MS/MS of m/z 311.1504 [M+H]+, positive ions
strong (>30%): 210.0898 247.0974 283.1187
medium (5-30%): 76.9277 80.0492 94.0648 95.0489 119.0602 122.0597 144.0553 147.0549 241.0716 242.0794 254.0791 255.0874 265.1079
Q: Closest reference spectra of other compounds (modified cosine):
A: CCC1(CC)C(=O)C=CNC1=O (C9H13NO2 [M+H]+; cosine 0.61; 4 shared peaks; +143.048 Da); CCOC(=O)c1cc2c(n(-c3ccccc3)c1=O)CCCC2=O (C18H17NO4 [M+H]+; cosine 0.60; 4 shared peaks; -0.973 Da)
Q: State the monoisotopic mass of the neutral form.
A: 310.1430
Q: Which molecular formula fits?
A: C17H18N4O2
Q: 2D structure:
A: CCCc1c(C(=O)OCC)cnc2nc(-c3ccccc3)nn12
Q: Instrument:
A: Orbitrap ID-X
Q: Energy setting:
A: 60% (normalized)
